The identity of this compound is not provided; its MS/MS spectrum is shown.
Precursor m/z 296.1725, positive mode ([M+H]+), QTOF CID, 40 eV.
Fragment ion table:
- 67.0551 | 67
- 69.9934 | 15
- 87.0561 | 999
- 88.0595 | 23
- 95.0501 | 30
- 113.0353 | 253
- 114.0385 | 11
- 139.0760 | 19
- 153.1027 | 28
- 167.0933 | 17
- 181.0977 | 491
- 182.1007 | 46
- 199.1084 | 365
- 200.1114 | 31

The [M+H]+ assignment implies a neutral mass of 296.1725 - 1.0073 = 295.1652 Da.
Filtering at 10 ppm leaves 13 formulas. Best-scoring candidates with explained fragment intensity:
C10H22FN5O4 -1.2 ppm, 74%
C13H21N5O3 +2.7 ppm, 95%
C8H22ClN9O +5.6 ppm, 82%
m/z 113.0353: C4H5N2O2+ (C13H21N5O3); unassigned (C8H22ClN9O).
The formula C13H21N5O3 best accounts for the observed fragments, at +2.7 ppm and RDBE 6.
Identify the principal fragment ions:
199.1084 C9H15N2O3+, loss of C4H7N3
181.0977 C9H13N2O2+, loss of C4H9N3O
113.0353 C4H5N2O2+, loss of C9H17N3O
87.0561 C3H7N2O+, loss of C10H15N3O2
67.0551 C5H7+, loss of C8H15N5O3
These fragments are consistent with rac-(1R,3S)-3-({[2-(3-ethyl-4H-1,2,4-triazol-4-yl)ethyl]carbamoyl}amino)cyclopentane-1-carboxylic acid, C13H21N5O3 (CCc1nncn1CCNC(=O)NC1CCC(C(=O)O)C1).
